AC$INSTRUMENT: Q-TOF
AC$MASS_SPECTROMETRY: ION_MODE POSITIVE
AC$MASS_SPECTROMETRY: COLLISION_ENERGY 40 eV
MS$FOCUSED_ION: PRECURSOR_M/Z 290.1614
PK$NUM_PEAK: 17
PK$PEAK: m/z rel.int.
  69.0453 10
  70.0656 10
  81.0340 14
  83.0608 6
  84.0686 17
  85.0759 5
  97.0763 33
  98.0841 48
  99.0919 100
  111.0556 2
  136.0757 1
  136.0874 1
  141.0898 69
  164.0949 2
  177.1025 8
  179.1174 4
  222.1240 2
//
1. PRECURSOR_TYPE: [M+H]+
2. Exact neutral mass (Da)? 289.1539
3. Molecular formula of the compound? C14H19N5O2
4. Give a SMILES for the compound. CN1CCN(C(=O)NCc2ccoc2)CC1c1ncc[nH]1
